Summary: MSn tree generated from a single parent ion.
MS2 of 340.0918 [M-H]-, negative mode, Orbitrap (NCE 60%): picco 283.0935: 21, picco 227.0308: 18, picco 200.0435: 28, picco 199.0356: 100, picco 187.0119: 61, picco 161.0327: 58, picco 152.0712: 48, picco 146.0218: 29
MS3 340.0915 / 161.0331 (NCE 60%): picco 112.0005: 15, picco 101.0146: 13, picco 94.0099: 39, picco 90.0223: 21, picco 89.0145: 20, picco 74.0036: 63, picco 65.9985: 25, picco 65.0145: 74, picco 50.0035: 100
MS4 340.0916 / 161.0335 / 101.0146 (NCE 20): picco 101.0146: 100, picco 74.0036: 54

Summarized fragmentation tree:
C15H13F3N3O3-, minus C9H9NO3 gives C6H4F3N2-, minus F3H3 gives C6HN2-
- What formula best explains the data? C15H14F3N3O3
- Proposed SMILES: O=C(Nc1ccc(C(F)(F)F)nc1)c1coc(C2CCOCC2)n1
